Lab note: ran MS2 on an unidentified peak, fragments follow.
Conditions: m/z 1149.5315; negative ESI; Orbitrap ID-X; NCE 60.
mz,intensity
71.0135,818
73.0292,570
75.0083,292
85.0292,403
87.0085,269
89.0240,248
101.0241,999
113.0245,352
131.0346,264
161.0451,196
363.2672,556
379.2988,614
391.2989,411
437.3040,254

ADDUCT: [M-H]-
FORMULA: C54H86O26
SMILES: CC1OC(OC2C(CO)OC(OCC3OC(OC(=O)C45CCC6(C)C(=CCC7C8(C)CC(O)C(O)C(C)(C(=O)O)C8CCC76C)C4CC(C)(C)CC5O)C(OC4OC(CO)C(O)C(O)C4O)C(O)C3O)C(O)C2O)C(O)C(O)C1O
